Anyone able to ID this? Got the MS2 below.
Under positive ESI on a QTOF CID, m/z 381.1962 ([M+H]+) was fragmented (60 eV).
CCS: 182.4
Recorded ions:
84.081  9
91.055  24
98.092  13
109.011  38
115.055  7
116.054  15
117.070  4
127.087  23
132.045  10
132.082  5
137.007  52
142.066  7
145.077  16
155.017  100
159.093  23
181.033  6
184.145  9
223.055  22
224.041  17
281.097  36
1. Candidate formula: C18H28N4O3S
2. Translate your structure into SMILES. CC(CN1CCN(C)CC1)NC(=O)N1CCS(=O)(=O)c2ccccc2C1
